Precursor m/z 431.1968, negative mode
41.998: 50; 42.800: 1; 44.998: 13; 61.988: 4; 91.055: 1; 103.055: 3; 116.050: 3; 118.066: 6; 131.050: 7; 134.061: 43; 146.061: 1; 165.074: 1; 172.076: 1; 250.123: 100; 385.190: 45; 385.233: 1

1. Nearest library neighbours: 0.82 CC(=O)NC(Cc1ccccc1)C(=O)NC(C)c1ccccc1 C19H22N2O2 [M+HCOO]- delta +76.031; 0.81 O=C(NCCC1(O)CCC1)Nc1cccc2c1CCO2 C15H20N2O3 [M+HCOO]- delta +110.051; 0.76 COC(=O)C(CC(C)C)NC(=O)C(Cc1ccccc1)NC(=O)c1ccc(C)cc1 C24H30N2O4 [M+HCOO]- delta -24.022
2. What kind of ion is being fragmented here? [M+HCOO]-
3. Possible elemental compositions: C22H30ClF3 (-0.6 ppm), C17H36ClO5P (-0.8 ppm), C17H27F5N2O2 (-1.7 ppm), C25H26N2O2 (-2.2 ppm); 39 CHNOPSFCl formulas within 5 ppm
4. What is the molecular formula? C25H26N2O2
5. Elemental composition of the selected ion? C26H27N2O4-
6. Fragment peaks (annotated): 385.190 C25H25N2O2-, 250.123 C17H16NO-, 134.061 C8H8NO-, 131.050 C9H7O-, 41.998 CNO-
7. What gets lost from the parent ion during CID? CH2O2 (formic acid from the adduct) to 385.190
8. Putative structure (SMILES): Cc1ccc(CNC(=O)C(Cc2ccccc2)NC(=O)c2ccc(C)cc2)cc1
9. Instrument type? Orbitrap ID-X, MSn scans merged into one pseudo-MS2
10. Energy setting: merged NCE 15/20/40/60
